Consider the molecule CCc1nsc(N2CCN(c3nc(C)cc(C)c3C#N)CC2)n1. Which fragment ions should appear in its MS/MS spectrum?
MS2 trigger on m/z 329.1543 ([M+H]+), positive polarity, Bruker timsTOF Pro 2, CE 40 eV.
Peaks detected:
# ≤ 5 %
133.0760 [C8H9N2+]	148.0874 [C8H10N3+]	172.0878 [C10H10N3+]	198.1031 [C12H12N3+]
# 5–30 %
88.0220	101.0172 [C3H5N2S+]	131.0608 [C8H7N2+]	147.0915 [C9H11N2+]	156.0594 [C6H10N3S+]	173.0981	190.0435	200.1184 [C12H14N3+]	201.1164	215.1294 [C12H15N4+]	218.0751
# > 30 %
174.1029 [C10H12N3+]
CCS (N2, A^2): 178.0
